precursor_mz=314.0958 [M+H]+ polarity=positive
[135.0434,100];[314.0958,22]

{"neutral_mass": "313.0885", "formula": "C16H15N3O2S", "smiles": "Cc1sc2ncnc(NCc3ccc4c(c3)OCO4)c2c1C", "instrument": "Orbitrap ID-X", "collision_energy": "NCE 30"}
